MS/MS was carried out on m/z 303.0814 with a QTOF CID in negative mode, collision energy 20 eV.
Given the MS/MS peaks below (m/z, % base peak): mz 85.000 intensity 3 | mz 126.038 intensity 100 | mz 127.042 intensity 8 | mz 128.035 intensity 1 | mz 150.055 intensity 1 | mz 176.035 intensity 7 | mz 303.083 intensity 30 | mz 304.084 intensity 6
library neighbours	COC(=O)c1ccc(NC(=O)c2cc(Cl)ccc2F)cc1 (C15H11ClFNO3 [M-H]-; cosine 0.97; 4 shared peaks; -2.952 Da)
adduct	[M-H]-
neutral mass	304.0882
formula	C15H16N2O3S
fragments	176.035 C9H6NO3-; 126.038 C6H8NS-
smiles	CCc1nc(CC(=O)Nc2ccc(C)c(C(=O)O)c2)cs1
